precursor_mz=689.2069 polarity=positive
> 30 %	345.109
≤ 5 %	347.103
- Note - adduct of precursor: [2M+H]+
- Formula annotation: C15H18F2N2O3S
- Instrument: Bruker timsTOF Pro 2
- CE: 20 eV
- CCS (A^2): 244.2
